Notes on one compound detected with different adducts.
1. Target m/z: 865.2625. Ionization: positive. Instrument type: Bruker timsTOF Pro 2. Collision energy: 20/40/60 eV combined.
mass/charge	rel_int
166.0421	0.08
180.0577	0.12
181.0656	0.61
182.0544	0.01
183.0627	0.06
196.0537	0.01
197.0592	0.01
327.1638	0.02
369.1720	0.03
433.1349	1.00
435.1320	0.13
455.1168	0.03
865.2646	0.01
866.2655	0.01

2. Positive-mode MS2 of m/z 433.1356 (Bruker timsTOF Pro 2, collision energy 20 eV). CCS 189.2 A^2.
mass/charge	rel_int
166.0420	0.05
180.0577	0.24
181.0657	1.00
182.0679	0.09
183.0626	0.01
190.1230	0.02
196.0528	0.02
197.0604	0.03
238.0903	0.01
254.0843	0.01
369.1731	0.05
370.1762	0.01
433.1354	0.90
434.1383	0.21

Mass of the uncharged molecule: 432.1276 from 865.2625 as [2M+H]+; 432.1283 from 433.1356 as [M+H]+.
Best-fit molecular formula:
C22H25ClN2O3S
Q: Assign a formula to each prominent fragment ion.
from the [2M+H]+ precursor, 433.1349 C22H26ClN2O3S+, 180.0577 C10H11ClN+, 166.0421 C9H9ClN+
Top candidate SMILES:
CC(=O)N1CCc2ccc(S(=O)(=O)N3CC(C)(C)c4c(Cl)cccc43)cc2CC1
